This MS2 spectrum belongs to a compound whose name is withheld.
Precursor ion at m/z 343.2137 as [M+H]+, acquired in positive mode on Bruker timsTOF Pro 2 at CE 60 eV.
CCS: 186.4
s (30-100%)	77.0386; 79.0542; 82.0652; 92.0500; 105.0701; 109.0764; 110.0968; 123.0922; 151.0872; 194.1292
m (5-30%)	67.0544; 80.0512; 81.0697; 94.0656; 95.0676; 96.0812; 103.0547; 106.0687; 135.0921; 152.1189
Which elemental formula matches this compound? C19H26N4O2
Q: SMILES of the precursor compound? Cc1nc(CC2CCCN(CC(=O)NCc3ccccc3C)C2)no1
